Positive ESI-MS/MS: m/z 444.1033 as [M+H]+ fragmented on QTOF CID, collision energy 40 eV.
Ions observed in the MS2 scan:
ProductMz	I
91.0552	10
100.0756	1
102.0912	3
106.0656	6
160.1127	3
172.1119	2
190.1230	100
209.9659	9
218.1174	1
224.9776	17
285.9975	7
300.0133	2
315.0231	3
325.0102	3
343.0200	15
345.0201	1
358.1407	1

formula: C20H22BrN5O2
smiles: O=C(NCc1nc2ncc(Br)cc2[nH]1)C(c1ccccc1)N1CCC(O)CC1
